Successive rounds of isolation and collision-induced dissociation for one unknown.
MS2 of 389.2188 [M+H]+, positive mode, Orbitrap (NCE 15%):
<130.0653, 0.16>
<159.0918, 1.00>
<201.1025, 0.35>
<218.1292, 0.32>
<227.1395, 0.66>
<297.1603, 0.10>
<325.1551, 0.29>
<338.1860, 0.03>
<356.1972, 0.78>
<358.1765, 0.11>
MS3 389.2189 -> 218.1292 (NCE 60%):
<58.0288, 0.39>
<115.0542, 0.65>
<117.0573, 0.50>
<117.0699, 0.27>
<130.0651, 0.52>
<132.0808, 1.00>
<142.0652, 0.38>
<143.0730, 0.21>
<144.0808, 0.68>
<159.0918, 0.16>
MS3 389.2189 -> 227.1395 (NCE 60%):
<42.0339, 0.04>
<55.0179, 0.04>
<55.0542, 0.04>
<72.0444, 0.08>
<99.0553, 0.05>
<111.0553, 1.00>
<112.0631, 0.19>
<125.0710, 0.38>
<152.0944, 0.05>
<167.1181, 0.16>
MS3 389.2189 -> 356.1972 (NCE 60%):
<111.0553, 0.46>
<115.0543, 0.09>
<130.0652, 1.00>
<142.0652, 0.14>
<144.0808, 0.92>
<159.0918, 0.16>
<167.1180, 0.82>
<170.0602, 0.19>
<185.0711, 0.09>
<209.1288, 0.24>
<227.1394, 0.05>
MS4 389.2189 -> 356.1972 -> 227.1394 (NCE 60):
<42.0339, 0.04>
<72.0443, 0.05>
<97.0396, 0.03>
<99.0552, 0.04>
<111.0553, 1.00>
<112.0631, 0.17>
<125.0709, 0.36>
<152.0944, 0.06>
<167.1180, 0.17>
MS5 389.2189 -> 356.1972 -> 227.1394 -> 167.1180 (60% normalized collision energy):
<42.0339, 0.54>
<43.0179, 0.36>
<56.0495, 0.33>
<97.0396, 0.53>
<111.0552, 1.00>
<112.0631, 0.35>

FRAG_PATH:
C20H29N4O4+ -(C8H13NO3)-> C12H16N3O+
C20H29N4O4+ -(C9H10N2O)-> C11H19N2O3+
C20H29N4O4+ -(H3NO)-> C20H26N3O3+ -(C9H7N)-> C11H19N2O3+ -(C2H4O2)-> C9H15N2O+
{"formula": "C20H28N4O4", "name": "Ilomastat", "smiles": "CNC(=O)C(Cc1c[nH]c2ccccc12)NC(=O)C(CC(=O)NO)CC(C)C"}
